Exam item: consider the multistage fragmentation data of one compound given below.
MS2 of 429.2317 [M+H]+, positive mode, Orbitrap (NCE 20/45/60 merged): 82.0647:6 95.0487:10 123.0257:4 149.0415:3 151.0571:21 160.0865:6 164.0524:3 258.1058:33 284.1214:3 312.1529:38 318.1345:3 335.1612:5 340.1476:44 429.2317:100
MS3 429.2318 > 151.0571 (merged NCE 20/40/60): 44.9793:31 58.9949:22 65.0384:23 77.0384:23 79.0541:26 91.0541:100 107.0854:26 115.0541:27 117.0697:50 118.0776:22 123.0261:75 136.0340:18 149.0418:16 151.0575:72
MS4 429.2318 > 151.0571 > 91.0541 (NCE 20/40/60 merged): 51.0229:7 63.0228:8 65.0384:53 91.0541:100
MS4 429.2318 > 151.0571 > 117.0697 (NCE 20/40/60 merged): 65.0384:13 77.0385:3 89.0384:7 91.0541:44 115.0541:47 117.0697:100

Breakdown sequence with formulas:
C23H33N4O2S+ -(C14H22N4O2)-> C9H11S+ -(C2H4S)-> C7H7+
C23H33N4O2S+ -(C14H22N4O2)-> C9H11S+ -(H2S)-> C9H9+
Best-fit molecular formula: C23H32N4O2S
Which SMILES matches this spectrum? COCCCNC(=O)C1CCN(c2ccc(Sc3ccc(C(C)C)cc3)nn2)CC1
Best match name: N-(3-METHOXYPROPYL)-1-(6-{[4-(PROPAN-2-YL)PHENYL]SULFANYL}PYRIDAZIN-3-YL)PIPERIDINE-4-CARBOXAMIDE
